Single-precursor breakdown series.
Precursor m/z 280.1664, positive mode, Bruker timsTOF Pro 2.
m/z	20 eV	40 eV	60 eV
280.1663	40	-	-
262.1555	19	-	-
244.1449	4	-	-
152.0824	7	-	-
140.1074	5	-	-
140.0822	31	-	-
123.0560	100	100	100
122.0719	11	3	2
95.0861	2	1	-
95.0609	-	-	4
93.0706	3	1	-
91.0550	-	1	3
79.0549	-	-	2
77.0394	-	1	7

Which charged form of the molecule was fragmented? [M+H]+
Main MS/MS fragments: 262.1555 C14H20N3O2+, 140.0822 C6H10N3O+, 123.0560 C6H7N2O+, 122.0719 C6H8N3+
Give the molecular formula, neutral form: C14H21N3O3
Canonical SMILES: Cc1[nH]nc(C(=O)NC2CC(O)C23CCOCC3)c1C
